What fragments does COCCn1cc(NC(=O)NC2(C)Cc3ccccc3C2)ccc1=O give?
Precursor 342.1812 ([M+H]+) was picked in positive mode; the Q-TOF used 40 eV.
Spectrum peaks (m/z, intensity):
119.024 38
131.086 50
135.056 32
137.071 97
163.051 999
195.077 102
